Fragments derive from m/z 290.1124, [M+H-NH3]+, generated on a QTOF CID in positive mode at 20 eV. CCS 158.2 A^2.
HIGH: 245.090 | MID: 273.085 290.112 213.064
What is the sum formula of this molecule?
C14H18N4O4
SMILES:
CCC(=O)NC(C)C(=O)Nc1cccc(C(=O)NC(N)=O)c1
